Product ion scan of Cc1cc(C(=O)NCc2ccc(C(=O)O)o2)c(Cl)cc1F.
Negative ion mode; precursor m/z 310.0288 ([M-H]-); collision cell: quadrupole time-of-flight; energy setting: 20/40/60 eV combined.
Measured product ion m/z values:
peakList <- data.frame(moz = c(310.027, 266.039, 230.062, 212.052, 202.069, 186.013, 176.052, 94.030),
  RelativeIntensity = c(3.8, 37.9, 100.0, 2.6, 28.8, 25.8, 11.7, 2.7),
  assignment = c("C14H10ClFNO4-", "C13H10ClFNO2-", "C13H9FNO2-", "C13H7FNO-", "C12H9FNO-", "C8H6ClFNO-", NA, "C5H4NO-"))
CCS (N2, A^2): 167.9
